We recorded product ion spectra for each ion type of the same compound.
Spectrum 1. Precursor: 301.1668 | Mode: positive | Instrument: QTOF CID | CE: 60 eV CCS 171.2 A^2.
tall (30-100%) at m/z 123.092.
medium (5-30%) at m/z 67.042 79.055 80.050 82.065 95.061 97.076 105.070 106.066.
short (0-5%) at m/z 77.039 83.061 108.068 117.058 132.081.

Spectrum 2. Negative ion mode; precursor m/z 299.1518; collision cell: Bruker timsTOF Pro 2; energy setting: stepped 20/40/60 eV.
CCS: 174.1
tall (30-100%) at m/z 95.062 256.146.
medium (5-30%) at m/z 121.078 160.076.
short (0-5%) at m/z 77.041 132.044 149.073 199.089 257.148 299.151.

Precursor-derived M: 300.1595 from 301.1668 as [M+H]+, 300.1591 from 299.1518 as [M-H]-.
1. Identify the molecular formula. C16H20N4O2
2. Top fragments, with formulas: from the [M+H]+ precursor, 123.092 C7H11N2+, 106.066 C7H8N+, 97.076 C5H9N2+, 80.050 C5H6N+, 79.055 C6H7+
3. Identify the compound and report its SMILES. Cc1cc(C)n(C(C)C(=O)NC(C(N)=O)c2ccccc2)n1
